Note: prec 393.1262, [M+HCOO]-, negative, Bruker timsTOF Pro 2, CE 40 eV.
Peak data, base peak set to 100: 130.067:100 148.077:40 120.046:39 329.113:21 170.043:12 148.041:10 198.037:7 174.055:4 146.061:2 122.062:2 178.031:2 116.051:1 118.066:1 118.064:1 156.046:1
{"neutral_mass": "348.1285", "precursor_ion": "C19H19F2N2O5-", "formula": "C18H18F2N2O3", "smiles": "O=C(NCc1cccc(OC(F)F)c1)NC1c2ccccc2CC1O"}
